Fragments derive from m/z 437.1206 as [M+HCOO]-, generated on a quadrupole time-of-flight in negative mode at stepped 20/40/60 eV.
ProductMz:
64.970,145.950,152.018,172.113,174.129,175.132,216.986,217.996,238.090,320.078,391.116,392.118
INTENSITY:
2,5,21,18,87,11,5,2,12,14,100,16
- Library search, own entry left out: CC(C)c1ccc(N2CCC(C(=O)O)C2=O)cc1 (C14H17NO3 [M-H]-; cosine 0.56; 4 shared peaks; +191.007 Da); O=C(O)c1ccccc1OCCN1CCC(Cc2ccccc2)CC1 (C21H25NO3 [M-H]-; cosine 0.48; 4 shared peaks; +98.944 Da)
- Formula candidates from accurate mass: C16H28ClF3OS2 (+0.5 ppm), C19H24N2O3S2 (-1.1 ppm), C12H30ClN4O2PS2 (-3.2 ppm); 162 CHNOPSFCl formulas within 10 ppm
- Based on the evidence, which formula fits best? C19H24N2O3S2
- What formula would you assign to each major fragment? 391.116 C19H23N2O3S2-, 320.078 C16H18NO2S2-, 174.129 C12H16N-, 172.113 C12H14N-, 152.018 C7H6NOS-
- Structural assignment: CC(=O)NCc1ccc(S(=O)(=O)N2CCc3cc(C(C)(C)C)ccc32)s1
